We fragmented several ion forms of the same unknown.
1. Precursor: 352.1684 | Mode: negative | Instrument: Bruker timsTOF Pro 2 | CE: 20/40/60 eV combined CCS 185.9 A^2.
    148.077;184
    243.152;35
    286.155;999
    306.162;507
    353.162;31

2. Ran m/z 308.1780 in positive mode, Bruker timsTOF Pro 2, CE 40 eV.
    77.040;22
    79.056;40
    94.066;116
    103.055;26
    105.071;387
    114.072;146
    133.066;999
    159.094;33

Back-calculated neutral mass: 307.1702 from 352.1684 as [M+HCOO]-, 307.1707 from 308.1780 as [M+H]+.
Formula	C16H22FN3O2
Fragments	from the [M+H]+ precursor, 159.094 C7H12FN2O+; 114.072 C6H9FN+
Smiles	Cc1cc(C)cc(C(=O)NCC2CC(F)CN2CC(N)=O)c1
Name	N-{[(2S,4S)-1-(carbamoylmethyl)-4-fluoropyrrolidin-2-yl]methyl}-3,5-dimethylbenzamide
